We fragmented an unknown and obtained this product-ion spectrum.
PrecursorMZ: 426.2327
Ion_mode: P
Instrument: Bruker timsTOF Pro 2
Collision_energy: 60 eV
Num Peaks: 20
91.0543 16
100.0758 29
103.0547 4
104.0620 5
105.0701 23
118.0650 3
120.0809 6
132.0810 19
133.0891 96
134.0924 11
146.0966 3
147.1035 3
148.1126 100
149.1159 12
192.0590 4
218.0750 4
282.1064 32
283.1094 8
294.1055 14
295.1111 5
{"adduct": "[M+H]+", "neutral_mass": "425.2249", "diagnostic_ions": "100.0758 = methylene-morpholinium; 91.0543 = benzyl/tropylium", "formula": "C23H31N5OS", "rdbe": "11", "groups": "tertiary amine, aniline nitrogen, benzene ring, morpholine, thiophene, pyrimidine", "smiles": "c1(C)sc2nc(CN3CCOCC3)nc(NC(CN(C)C)c3ccccc3)c2c1C"}
